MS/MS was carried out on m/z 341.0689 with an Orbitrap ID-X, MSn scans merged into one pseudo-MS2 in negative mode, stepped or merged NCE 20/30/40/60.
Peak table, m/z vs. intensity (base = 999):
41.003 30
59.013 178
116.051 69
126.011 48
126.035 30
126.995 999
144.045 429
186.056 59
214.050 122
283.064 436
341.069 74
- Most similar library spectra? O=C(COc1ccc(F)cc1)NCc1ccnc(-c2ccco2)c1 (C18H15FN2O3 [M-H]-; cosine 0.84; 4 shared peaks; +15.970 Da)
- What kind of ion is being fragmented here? [M-H]-
- Candidate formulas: C13H15ClF4N2O2 (+1.0 ppm), C18H15ClN2O3 (-2.8 ppm), C9H17F3O10 (-3.5 ppm), C13H17F3O5S (+3.8 ppm); 52 CHNOPSFCl formulas within 5 ppm
- Molecular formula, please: C18H15ClN2O3
- Ion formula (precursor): C18H14ClN2O3-
- Determine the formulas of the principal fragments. 214.050 C12H8NO3-, 186.056 C11H8NO2-, 144.045 C9H6NO-, 126.995 C6H4ClO-, 116.051 C8H6N-, 59.013 C2H3O2-, 41.003 C2HO-
- What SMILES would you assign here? O=C(COc1ccc(Cl)cc1)NCc1cncc(-c2ccco2)c1
